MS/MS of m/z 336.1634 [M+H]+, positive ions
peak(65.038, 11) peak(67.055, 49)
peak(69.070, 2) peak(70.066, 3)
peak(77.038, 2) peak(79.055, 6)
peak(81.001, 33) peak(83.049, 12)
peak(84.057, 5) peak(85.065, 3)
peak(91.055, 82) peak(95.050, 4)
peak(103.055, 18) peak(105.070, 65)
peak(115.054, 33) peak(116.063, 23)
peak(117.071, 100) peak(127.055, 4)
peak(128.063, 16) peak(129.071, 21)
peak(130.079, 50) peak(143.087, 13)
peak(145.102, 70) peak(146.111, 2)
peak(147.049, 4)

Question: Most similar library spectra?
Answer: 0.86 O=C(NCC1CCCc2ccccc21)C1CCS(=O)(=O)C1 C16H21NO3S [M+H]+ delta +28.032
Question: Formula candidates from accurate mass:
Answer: C18H25NO3S (+1.8 ppm), C8H23F2N7O3S (+3.0 ppm), C19H18FN5 (+4.5 ppm), C16H22FN5S (-5.6 ppm), C11H25F3N3O3P (-7.3 ppm); 38 CHNOPSFCl formulas within 10 ppm
Question: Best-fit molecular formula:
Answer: C18H25NO3S
Question: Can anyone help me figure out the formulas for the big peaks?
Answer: 145.102 C11H13+, 117.071 C9H9+, 91.055 C7H7+
Question: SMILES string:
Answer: CC1(NC(=O)CC2(CS(C)(=O)=O)CC2)CCc2ccccc2C1
Question: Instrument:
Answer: Bruker timsTOF Pro 2
Question: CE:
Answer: 60 eV
Question: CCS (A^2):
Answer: 174.6
